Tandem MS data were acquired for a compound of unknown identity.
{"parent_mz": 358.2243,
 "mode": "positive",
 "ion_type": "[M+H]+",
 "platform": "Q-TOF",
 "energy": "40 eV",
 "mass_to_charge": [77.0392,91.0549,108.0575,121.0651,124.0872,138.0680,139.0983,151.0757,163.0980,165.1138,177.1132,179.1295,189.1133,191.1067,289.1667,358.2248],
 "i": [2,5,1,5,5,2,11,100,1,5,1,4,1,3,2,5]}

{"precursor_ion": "C19H28N5O2+", "diagnostic_ions": "91.0549 = benzyl/tropylium, 77.0392 = phenyl", "formula": "C19H27N5O2", "smiles": "COc1cc(CN2CCC(Nc3ccnc(N(C)C)n3)C2)cc(OC)c1"}
